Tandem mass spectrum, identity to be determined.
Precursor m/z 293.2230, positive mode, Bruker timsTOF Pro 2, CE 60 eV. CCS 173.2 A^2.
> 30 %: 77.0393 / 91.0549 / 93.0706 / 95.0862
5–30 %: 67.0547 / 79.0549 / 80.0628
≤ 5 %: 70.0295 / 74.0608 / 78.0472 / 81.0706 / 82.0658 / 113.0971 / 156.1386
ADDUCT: [M+H]+
NEUTRAL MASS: 292.2151
PRECURSOR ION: C17H29N2O2+
FRAGMENTS: 95.0862 C7H11+; 93.0706 C7H9+; 91.0549 C7H7+; 82.0658 C5H8N+; 80.0628 C6H8+; 79.0549 C6H7+; 77.0393 C6H5+; 67.0547 C5H7+
FORMULA: C17H28N2O2
RDBE: 5
GROUPS: urea; morpholine
SMILES: O=C(NC(C1CC1)C1CC1)N1CCOC2(CCCCC2)C1
